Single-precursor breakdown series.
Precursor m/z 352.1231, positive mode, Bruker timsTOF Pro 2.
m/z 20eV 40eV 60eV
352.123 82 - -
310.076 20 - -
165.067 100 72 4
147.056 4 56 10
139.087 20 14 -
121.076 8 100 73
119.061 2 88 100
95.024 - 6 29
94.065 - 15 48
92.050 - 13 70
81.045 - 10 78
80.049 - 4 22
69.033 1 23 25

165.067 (C8H9N2O2+) is most intense at low collision energy but is overtaken by 119.061 (C7H7N2+) at high collision energy.
Fragmented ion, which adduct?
[M+H]+
MolecularFormula:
C17H19ClFN3O2
Structure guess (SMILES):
CC(C)n1nccc1C1OCCC1C(=O)Nc1ccc(F)c(Cl)c1
